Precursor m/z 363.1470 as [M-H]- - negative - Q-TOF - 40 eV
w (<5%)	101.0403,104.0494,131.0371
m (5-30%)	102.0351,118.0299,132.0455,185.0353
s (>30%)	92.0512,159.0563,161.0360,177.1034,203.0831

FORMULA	C20H20N4O3
SMILES	CCCNC(=O)c1ccccc1NC(=O)Cc1n[nH]c(=O)c2ccccc12
